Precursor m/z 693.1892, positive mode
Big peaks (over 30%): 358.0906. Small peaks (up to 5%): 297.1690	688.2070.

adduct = [2M+Na]+
formula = C14H19F2NO4S
instrument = Bruker timsTOF Pro 2
collision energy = 20 eV
ccs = 240.5
